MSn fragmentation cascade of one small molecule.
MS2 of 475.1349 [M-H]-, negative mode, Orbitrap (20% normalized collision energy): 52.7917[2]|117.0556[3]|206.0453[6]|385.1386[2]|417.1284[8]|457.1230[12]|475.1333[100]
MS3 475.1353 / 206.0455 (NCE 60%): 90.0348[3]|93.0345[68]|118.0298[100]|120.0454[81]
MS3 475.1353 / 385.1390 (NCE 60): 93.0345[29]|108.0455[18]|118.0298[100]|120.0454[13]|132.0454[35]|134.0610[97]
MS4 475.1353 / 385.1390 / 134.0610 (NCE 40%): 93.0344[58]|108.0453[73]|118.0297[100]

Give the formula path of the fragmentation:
C22H23N2O10-, minus C12H15NO6 gives C10H8NO4-
C22H23N2O10-, minus C2H2O4 gives C20H21N2O6-, minus C12H13NO5 gives C8H8NO-
{"formula": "C22H24N2O10", "name": "BAPTA", "smiles": "O=C(O)CN(CC(=O)O)c1ccccc1OCCOc1ccccc1N(CC(=O)O)CC(=O)O"}
